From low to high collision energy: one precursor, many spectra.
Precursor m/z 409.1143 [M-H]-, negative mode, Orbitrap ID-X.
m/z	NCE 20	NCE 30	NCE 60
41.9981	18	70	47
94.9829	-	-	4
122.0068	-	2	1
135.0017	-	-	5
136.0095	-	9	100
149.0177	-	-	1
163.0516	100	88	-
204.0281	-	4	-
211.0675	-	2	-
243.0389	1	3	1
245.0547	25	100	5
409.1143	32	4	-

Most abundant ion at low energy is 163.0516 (C8H7N2O2-); at high energy it is 136.0095 (C6H4N2S-).
FORMULA	C21H19FN4O2S
SMILES	Cc1nn(Cc2ccc(F)cc2)c2sc(C(=O)NCCc3ccc(=O)[nH]c3)cc12
